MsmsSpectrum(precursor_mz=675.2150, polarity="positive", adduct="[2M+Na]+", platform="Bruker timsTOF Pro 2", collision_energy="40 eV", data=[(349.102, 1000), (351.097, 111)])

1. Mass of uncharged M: 326.1123
2. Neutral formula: C15H22N2O2S2
